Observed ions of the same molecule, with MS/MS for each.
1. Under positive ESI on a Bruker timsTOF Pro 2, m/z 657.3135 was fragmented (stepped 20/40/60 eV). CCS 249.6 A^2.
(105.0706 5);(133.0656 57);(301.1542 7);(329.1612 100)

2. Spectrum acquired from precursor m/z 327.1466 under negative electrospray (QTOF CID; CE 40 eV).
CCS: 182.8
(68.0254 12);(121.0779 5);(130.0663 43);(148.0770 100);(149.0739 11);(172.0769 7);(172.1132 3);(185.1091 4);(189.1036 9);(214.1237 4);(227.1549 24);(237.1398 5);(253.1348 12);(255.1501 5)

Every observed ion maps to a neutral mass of 328.1531 from 657.3135 as [2M+H]+, 328.1539 from 327.1466 as [M-H]-.
1. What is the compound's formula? C17H20N4O3
2. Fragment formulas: from the [2M+H]+ precursor, 329.1612 C17H21N4O3+, 133.0656 C9H9O+, 105.0706 C8H9+
3. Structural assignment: Cc1cc(C)cc(C(=O)NC2CC(C(=O)O)CC2n2ccnn2)c1
